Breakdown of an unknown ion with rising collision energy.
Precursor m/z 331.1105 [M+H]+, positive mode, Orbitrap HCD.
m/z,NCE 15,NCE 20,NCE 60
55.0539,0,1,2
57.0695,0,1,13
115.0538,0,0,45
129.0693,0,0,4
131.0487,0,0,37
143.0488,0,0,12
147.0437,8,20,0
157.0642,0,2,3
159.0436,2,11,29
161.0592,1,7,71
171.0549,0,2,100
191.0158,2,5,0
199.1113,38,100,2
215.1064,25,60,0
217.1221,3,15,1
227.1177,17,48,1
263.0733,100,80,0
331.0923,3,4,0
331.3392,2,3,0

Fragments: 263.0733 C14H15O3S+, 115.0538 C9H7+, 57.0695 C4H9+
Formula: C17H18N2O3S
Smiles: CCCCOc1ccc2cc(S(=O)(=O)n3cccn3)ccc2c1
Name: 1-[(6-butoxy-2-naphthyl)sulfonyl]-1H-pyrazole
